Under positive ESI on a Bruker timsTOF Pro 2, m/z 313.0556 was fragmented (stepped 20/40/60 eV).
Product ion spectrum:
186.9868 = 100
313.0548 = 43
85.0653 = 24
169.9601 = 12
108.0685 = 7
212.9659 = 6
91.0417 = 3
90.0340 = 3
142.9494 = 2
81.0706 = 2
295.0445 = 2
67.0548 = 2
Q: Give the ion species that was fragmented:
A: [M+H]+
Q: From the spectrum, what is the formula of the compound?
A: C13H17BrN2O2
Q: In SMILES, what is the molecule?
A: c1(C)cc(NC(=O)CC2CCCCO2)ncc1Br
Q: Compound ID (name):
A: N-(5-bromo-4-methylpyridin-2-yl)-2-(oxan-2-yl)acetamide
